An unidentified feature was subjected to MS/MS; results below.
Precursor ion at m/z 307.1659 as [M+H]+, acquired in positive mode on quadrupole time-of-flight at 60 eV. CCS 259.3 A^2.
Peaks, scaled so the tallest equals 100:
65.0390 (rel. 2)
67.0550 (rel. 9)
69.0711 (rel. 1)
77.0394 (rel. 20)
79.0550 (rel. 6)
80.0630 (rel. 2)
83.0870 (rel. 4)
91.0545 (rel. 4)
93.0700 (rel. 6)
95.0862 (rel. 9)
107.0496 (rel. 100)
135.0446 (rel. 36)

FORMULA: C16H22N2O4
SMILES: CCC1CC(NC(=O)NCc2ccc(C(=O)O)cc2)CCO1
